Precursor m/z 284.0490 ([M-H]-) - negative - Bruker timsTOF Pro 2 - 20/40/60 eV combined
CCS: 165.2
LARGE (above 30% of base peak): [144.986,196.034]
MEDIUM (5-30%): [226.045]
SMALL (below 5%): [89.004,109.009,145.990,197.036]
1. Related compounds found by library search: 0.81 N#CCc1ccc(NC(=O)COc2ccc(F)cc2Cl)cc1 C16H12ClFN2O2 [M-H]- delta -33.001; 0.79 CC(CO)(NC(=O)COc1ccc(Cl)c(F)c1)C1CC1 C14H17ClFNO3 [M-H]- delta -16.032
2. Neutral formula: C13H13ClFNO3
3. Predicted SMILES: O=C(COc1ccc(Cl)c(F)c1)NC1C2COCC21
4. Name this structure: 2-(4-chloro-3-fluorophenoxy)-N-[(1R,5S,6R)-3-oxabicyclo[3.1.0]hexan-6-yl]acetamide
